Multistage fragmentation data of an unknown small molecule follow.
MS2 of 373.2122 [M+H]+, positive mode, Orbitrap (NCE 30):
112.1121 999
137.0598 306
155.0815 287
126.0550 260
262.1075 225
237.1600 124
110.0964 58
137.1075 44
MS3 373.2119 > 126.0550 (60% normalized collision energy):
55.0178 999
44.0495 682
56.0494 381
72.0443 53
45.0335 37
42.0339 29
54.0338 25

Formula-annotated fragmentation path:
C21H29N2O4+ -(C15H21NO2)-> C6H8NO2+
{"formula": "C21H28N2O4", "smiles": "COc1ccc2c(c1)OCCN(C(=O)C1CC(=O)N(C3CCCCC3)C1)C2"}
